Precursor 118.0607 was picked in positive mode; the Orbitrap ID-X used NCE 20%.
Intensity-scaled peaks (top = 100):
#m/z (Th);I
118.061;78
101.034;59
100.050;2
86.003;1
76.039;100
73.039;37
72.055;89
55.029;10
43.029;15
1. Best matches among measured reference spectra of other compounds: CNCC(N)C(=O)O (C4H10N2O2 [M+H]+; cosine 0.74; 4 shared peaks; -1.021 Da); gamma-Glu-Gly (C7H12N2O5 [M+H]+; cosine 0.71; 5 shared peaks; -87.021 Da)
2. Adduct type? [M+H]+
3. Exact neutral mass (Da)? 117.0538
4. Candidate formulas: C3H7N3O2 (-3.4 ppm)
5. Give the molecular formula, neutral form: C3H7N3O2
6. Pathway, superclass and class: Amino acids and Peptides > Small peptides
7. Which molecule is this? glycocyamine
8. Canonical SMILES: NC(N)=NCC(=O)O
